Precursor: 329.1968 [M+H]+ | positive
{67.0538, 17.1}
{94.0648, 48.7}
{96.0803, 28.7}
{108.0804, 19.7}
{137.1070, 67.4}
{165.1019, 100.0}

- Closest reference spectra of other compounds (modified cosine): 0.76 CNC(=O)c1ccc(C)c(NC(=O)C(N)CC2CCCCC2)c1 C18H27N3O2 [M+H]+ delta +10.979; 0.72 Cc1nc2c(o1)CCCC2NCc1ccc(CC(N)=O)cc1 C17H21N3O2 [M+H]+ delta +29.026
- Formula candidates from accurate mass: C18H32OS2 (+0.2 ppm), C18H24N4O2 (-1.2 ppm), C9H26FN8O2P (-1.6 ppm); 17 CHNOPSFCl formulas within 5 ppm
- Formula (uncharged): C18H24N4O2
- Elucidated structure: Cc1c(C2CCN(C(=O)NCCc3ccccc3)CC2)noc1N
- What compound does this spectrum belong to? 4-(5-AMINO-4-METHYL-1,2-OXAZOL-3-YL)-N-(2-PHENYLETHYL)PIPERIDINE-1-CARBOXAMIDE
- Instrument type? Orbitrap ID-X
- Collision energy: NCE 60%
